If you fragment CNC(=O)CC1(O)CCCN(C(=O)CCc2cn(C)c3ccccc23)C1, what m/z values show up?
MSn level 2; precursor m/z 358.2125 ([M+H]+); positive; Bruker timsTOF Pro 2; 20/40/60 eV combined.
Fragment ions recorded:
 Peak m/z      Int. annotation
-----------------------------
 144.0816       100  C10H10N+
 155.1185        57 C8H15N2O+
  96.0810        46   C6H10N+
 358.2126        32 C20H28N3O3+
 173.1292        17 C8H17N2O2+
 340.2017        13 C20H26N3O2+
 126.0918         5  C7H12NO+
 124.0762         4  C7H10NO+
 138.0919         4  C8H12NO+
 143.0738         4   C10H9N+
  82.0651         4    C5H8N+
 186.0920         3 C12H12NO+
 128.0498         3    C9H6N+
Collision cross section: 174.5
